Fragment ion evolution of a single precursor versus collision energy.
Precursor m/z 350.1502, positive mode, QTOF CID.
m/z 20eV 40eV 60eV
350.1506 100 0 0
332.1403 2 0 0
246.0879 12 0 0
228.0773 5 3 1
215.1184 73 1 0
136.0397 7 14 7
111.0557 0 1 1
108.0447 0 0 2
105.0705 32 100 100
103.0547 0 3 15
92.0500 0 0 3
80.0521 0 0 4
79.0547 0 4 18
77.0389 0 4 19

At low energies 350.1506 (C20H20N3O3+) dominates the spectrum; 105.0705 (C8H9+) does so at high energies.
Adduct: [M+H]+
Fragments: 246.0879 C12H12N3O3+; 215.1184 C13H15N2O+; 136.0397 C7H6NO2+; 105.0705 C8H9+; 103.0547 C8H7+; 79.0547 C6H7+; 77.0389 C6H5+
Formula: C20H19N3O3
Smiles: C(=O)(Nc1cccn(Cc2ccc(C)cc2)c1=O)c1c[nH]c(C)cc1=O
